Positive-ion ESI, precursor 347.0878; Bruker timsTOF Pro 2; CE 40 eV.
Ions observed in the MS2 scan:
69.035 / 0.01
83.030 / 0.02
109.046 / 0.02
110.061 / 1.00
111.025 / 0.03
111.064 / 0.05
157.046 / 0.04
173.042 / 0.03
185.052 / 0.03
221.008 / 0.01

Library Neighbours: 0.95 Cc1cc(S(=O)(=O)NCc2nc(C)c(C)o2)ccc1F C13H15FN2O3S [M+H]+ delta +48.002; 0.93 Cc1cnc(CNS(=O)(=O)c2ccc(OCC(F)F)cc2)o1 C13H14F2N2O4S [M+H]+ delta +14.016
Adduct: [M+H]+
Neutral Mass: 346.0799
Candidate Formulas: C14H16F2N2O4S (+1.8 ppm), C19H13F3O3 (-3.3 ppm), C10H16ClN8O2P (-4.9 ppm), C13H24Cl2O4S (+9.5 ppm); 111 CHNOPSFCl formulas within 10 ppm
Formula: C14H16F2N2O4S
Smiles: Cc1nc(CNS(=O)(=O)c2ccc(OCC(F)F)cc2)oc1C
Name: 4-(2,2-difluoroethoxy)-N-[(4,5-dimethyl-1,3-oxazol-2-yl)methyl]benzene-1-sulfonamide
